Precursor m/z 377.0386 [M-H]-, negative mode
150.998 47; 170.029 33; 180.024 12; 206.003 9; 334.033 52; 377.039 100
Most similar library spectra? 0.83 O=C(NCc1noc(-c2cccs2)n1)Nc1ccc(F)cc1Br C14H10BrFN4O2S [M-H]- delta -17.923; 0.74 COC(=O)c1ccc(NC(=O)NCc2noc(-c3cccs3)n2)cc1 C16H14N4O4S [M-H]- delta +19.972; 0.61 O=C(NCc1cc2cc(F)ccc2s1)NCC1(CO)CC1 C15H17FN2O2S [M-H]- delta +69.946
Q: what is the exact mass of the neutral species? 378.0456
Empirical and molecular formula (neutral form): C15H14N4O4S2
Which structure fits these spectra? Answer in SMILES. C(=O)(NCc1noc(-c2cccs2)n1)Nc1cccc(S(C)(=O)=O)c1
Instrument: Bruker timsTOF Pro 2
Collision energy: 20 eV
Collision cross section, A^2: 190.9
